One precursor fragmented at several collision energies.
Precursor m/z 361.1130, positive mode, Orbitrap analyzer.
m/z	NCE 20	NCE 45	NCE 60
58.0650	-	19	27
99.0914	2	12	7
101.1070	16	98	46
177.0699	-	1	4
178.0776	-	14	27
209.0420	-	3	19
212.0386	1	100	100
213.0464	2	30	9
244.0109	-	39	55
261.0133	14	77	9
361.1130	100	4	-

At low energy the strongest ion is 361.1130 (C19H22ClN2OS+), but at high energy 212.0386 (C14H9Cl+) outgrows it.
{"adduct": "[M+H]+", "fragments": "261.0133 C14H10ClOS+; 244.0109 C14H9ClS+; 213.0464 C14H10Cl+; 212.0386 C14H9Cl+; 209.0420 C14H9S+; 178.0776 C14H10+; 101.1070 C5H13N2+; 99.0914 C5H11N2+", "formula": "C19H21ClN2OS", "smiles": "CN1CCN(C2Cc3ccccc3[S+]([O-])c3ccc(Cl)cc32)CC1", "name": "1-(8-chloro-5-oxido-10,11-dihydrodibenzo[b,f]thiepin-10-yl)-4-methylpiperazine"}
